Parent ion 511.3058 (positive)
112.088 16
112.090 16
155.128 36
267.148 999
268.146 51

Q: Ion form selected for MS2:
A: [2M+Na]+
Q: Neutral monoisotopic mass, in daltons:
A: 244.1576
Q: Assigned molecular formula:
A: C15H20N2O
Q: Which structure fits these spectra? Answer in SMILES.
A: Cc1[nH]c2ccccc2c1NC(=O)CCC(C)C
Q: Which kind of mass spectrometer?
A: Bruker timsTOF Pro 2
Q: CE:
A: stepped 20/40/60 eV
Q: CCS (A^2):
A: 224.4
